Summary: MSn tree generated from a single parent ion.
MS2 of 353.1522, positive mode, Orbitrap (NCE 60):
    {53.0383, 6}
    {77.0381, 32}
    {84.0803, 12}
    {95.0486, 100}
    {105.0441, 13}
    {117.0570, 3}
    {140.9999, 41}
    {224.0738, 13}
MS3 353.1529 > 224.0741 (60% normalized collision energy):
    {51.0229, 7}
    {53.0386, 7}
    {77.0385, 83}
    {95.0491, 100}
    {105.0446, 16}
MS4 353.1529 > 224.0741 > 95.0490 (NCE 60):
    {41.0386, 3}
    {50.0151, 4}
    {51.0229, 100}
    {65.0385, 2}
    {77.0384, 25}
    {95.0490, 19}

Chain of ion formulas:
C17H25N2O4S+ -(C6H11NO2)-> C11H14NO2S+ -(C5H7NOS)-> C6H7O+
Q: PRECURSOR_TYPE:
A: [M+H]+
Q: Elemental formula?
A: C17H24N2O4S
Q: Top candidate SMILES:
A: O=C(NCC1CCCO1)C1CCCCN1S(=O)(=O)c1ccccc1
